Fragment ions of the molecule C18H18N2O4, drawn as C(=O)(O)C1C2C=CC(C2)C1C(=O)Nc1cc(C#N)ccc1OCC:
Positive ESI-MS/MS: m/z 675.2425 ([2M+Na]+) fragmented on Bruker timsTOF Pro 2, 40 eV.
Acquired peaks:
**>30%** 349.1168 [C18H18N2NaO4+], 283.0691 [C13H12N2NaO4+], 185.0695 [C9H10N2NaO+]
**5-30%** 187.0365 [C9H8NaO3+]
